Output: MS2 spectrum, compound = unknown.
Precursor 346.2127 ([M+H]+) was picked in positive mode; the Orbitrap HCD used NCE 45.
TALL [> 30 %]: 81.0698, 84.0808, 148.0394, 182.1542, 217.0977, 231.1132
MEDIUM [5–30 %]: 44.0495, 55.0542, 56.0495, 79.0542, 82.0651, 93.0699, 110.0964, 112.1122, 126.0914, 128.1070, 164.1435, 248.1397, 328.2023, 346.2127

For [M+H]+ the neutral molecule weighs 346.2127 - 1.0073 = 345.2054.
There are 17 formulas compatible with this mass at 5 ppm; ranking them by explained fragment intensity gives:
C19H27N3O3 +0.5 ppm, 100%
C12H27N9OS -1.5 ppm, 84%
C14H28ClN7O +3.0 ppm, 84%
Best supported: C19H27N3O3, mass error +0.5 ppm, RDBE 8.
Working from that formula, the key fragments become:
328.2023 C19H26N3O2+, loss of water (H2O)
231.1132 C13H15N2O2+, loss of C6H13NO
217.0977 C12H13N2O2+, loss of C7H15NO
182.1542 C11H20NO+, loss of C8H8N2O2
148.0394 C8H6NO2+, loss of C11H22N2O
84.0808 C5H10N+, loss of C14H18N2O3; tetrahydropyridinium (piperidine type)
81.0698 C6H9+, loss of C13H19N3O3
Q: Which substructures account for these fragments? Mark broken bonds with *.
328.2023 *C1CCCCC1N1CCC(NC(=O)c2cccc(C(N)=O)c2)CC1
182.1542 *C1CCN(C2CCCCC2O)CC1
148.0394 *C(=O)c1cccc(C(N)=O)c1
84.0808 *C1CCN(*)CC1
The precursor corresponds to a C19H27N3O3 species with structure NC(=O)c1cccc(C(=O)NC2CCN(C3CCCCC3O)CC2)c1.
Any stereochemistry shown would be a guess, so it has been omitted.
